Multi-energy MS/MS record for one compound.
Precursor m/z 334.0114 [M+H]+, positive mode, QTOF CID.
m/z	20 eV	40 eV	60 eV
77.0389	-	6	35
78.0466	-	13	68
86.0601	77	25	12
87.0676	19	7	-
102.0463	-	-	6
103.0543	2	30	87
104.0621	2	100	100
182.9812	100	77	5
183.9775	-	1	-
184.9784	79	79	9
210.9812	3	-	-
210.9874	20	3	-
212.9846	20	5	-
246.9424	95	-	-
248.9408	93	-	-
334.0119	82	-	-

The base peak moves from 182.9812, C8H8Br+, at the lowest energy to 104.0621, C8H8+, at the highest.
Fragments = 182.9812 C8H8Br+; 104.0621 C8H8+; 103.0543 C8H7+; 87.0676 C4H9NO+; 86.0601 C4H8NO+; 77.0389 C6H5+
Formula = C12H16BrNO3S
Smiles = Cc1cc(C)c(S(=O)(=O)N2CCOCC2)cc1Br
